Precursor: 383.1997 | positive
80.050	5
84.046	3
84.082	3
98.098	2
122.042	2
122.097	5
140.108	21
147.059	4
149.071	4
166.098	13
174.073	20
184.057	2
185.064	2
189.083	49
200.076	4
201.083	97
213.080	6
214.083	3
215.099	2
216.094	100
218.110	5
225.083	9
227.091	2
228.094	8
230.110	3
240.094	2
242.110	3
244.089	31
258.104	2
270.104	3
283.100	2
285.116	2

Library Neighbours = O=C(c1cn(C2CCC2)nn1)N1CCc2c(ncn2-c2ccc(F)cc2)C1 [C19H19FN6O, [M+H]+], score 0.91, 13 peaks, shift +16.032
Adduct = [M+H]+
Formula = C20H23FN6O
Precursor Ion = C20H24FN6O+
Groups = amide, benzene ring, imidazole, aryl fluoride
Name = 4-[1-(4-fluorophenyl)-1H,4H,5H,6H,7H-imidazo[4,5-c]pyridine-5-carbonyl]-1-(3-methylbutyl)-1H-1,2,3-triazole
Smiles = CC(C)CCn1cc(C(=O)N2CCc3c(ncn3-c3ccc(F)cc3)C2)nn1
Instrument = Bruker timsTOF Pro 2
Collision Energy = 40 eV
Ccs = 204.3
